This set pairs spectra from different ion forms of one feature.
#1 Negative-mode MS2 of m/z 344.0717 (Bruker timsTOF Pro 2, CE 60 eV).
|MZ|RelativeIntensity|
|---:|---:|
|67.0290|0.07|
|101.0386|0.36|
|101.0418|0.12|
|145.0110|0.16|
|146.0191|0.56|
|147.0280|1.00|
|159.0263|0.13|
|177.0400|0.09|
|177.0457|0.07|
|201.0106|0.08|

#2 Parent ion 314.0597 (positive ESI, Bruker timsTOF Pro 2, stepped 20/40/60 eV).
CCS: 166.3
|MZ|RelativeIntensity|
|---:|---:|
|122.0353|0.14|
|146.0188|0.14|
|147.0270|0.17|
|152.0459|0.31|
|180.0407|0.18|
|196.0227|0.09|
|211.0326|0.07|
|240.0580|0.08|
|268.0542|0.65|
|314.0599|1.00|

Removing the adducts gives 345.0790 from 344.0717 as [M-H]-, 345.0786 from 314.0597 as [M+H-CH3OH]+.
formula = C16H15N3O4S
fragments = from the [M-H]- precursor, 159.0263 C10H7S-; 147.0280 C9H7S-; 145.0110 C9H5S-; 67.0290 C3H3N2-
smiles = COCc1c(C(=O)Nc2ccn(CC(=O)O)n2)sc2ccccc12
name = 2-{3-[3-(methoxymethyl)-1-benzothiophene-2-amido]-1H-pyrazol-1-yl}acetic acid
